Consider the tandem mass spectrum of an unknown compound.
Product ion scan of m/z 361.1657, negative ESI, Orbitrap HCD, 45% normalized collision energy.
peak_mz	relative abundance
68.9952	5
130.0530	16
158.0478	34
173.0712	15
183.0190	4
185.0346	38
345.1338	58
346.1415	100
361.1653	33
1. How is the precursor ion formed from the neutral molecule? [M-H]-
2. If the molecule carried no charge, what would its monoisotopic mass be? 362.1743
3. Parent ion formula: C21H21N4O2-
4. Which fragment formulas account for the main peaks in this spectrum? 346.1415 C20H18N4O2-; 345.1338 C20H17N4O2-; 185.0346 C10H5N2O2-; 158.0478 C9H6N2O-; 130.0530 C8H6N2-
5. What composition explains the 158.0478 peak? C9H6N2O-
6. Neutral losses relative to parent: CH3 (a methyl radical) to 346.1415
7. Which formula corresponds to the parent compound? C21H22N4O2
8. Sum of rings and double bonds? 13
9. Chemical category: Azoles / Pyrazoles
10. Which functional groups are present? amide; methoxy; secondary amine; benzene ring; pyrazole
11. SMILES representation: COc1cc(-c2cn[nH]c2)ccc1C(=O)Nc1ccc2c(c1)CCNCC2
12. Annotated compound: Melk-ti
